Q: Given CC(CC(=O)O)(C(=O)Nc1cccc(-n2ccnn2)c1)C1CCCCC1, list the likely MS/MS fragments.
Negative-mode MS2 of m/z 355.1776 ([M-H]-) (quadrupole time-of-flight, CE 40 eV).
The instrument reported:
[104.0375,3]
[112.0160,4]
[130.0532,15]
[131.0611,16]
[151.1125,14] C10H15O-
[159.0674,100] C8H7N4-
[195.1023,5] C11H15O3-
[254.0808,3]
[283.1812,5]
[309.1604,6]
Ion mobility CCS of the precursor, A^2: 189.8
